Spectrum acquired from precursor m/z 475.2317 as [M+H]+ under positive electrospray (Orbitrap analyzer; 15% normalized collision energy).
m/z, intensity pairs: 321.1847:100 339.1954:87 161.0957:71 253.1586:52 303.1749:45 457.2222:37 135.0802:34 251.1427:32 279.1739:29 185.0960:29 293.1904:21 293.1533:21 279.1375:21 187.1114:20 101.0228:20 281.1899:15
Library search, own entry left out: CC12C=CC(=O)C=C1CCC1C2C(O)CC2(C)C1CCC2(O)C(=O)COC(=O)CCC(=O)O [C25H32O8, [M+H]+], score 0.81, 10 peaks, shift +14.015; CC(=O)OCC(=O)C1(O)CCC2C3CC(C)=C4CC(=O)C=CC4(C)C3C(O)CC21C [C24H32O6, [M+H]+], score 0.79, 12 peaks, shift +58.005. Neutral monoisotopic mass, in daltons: 474.2254. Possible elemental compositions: C22H38F4O2S2 (-1.1 ppm), C27H33ClF2N2O (-1.1 ppm), C26H34O8 (-2.0 ppm), C24H34ClF3N2O2 (-3.5 ppm), C22H30N6O6 (+3.7 ppm); 98 CHNOPSFCl formulas within 5 ppm. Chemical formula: C26H34O8. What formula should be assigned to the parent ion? C26H35O8+. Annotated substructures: carboxylic acid; ester; ketone; alcohol; steroid-type tetracycle. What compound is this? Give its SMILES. CC1CC2C(C(O)CC3(C)C2CCC3(O)C(=O)COC(=O)CCC(=O)O)C2(C)C=CC(=O)C=C12. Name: Methylprednisolone hemisuccinate.
